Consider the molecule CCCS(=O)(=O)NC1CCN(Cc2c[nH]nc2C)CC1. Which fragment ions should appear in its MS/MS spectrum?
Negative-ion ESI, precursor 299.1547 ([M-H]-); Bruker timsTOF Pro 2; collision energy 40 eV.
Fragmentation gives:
abundant | 163.055 / 205.102
less abundant | 63.962 / 78.973 / 161.038
low abundance | 138.103 / 162.046 / 164.049 / 205.155
